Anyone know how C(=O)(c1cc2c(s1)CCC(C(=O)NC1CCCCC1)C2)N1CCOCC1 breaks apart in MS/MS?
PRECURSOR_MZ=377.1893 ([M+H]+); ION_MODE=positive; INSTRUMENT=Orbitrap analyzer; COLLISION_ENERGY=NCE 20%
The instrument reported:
[377.1884, 1000] <C20H29N2O3S+>
[295.1110, 145] <C14H19N2O3S+>
[290.1207, 132] <C16H20NO2S+>
[114.0547, 83] <C5H8NO2+>
[100.1118, 61] <C6H14N+>
[250.0896, 37] <C13H16NO2S+>
